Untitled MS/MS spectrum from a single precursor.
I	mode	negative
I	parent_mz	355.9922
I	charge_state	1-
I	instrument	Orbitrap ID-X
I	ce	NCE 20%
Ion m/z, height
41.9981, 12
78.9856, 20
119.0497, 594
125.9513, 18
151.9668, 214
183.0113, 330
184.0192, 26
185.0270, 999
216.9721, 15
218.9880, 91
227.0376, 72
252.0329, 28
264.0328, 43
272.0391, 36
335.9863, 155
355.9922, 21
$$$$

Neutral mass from [M-H]-: 355.9922 + 1.0073 = 356.9995 Da.
Of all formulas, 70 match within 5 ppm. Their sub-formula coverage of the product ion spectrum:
C12H7ClF2N5O2P +0.2 ppm, 92%
C11H14ClFNO5PS -2.3 ppm, 98%
C12H14Cl2FNO4S -2.8 ppm, 98%
Tie-break: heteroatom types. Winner C12H14Cl2FNO4S (-2.8 ppm, RDBE 5); runner-up C11H14ClFNO5PS needs more element kinds.
Explaining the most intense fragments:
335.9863 C12H12Cl2NO4S-, loss of hydrogen fluoride (FH)
272.0391 C11H11FNO4S-, loss of CH2Cl2
264.0328 C12H10NO4S-, loss of Cl2FH3
227.0376 C10H11O4S-, loss of C2H2Cl2FN
185.0270 C8H9O3S-, loss of C4H4Cl2FNO
183.0113 C8H7O3S-, loss of C4H6Cl2FNO
151.9668 C4H4Cl2NO-, loss of C8H9FO3S
Fragment-to-structure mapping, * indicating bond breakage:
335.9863 *CC(NC(=O)C(Cl)Cl)C(O)c1ccc(S(C)(=O)=O)cc1
272.0391 *C(=O)NC(CF)C(O)c1ccc(S(C)(=O)=O)cc1
185.0270 *C(O)c1ccc(S(C)(=O)=O)cc1
183.0113 *C(O)c1ccc(S(C)(=O)=O)cc1
Compound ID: Florfenicol; molecular formula C12H14Cl2FNO4S; SMILES C(CF)(NC(=O)C(Cl)Cl)C(O)c1ccc(S(C)(=O)=O)cc1
